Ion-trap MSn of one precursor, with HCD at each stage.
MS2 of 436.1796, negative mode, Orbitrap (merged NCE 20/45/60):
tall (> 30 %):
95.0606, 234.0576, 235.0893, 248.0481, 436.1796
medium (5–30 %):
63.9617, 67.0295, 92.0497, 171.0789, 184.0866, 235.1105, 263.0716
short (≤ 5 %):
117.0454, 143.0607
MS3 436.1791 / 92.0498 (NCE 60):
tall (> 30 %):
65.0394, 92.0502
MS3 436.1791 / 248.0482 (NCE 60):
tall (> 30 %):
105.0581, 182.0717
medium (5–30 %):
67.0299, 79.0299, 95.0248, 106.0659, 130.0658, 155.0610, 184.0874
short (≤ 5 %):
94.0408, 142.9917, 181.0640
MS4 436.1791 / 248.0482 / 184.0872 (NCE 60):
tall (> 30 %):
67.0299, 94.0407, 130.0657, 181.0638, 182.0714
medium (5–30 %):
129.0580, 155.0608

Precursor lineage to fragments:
C23H26N5O2S-, minus C17H20N4O2S gives C6H6N-
{"adduct": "[M-H]-", "formula": "C23H27N5O2S", "class": "Benzene and substituted derivatives / Sulfanilides", "smiles": "CCCn1c(CCc2cccc(NS(=O)(=O)c3cnn(CC)c3)c2)nc2ccccc21", "name": "1-ETHYL-N-{3-[2-(1-PROPYL-1H-1,3-BENZODIAZOL-2-YL)ETHYL]PHENYL}-1H-PYRAZOLE-4-SULFONAMIDE"}
